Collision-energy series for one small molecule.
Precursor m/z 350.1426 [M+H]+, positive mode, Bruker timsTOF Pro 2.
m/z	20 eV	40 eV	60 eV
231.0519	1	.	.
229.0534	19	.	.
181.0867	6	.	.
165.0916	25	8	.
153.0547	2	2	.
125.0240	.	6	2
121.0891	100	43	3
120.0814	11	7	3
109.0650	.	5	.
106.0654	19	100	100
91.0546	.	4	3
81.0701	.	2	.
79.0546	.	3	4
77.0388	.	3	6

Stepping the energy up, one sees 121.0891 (C8H11N+) lose its lead to 106.0654 (C7H8N+).
Identify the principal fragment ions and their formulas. 229.0534 C10H13O4S+, 165.0916 C10H13O2+, 121.0891 C8H11N+, 120.0814 C8H10N+, 106.0654 C7H8N+
Give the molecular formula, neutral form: C18H23NO4S
SMILES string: CCOc1ccc(S(=O)(=O)N(CC)c2ccccc2)cc1OCC
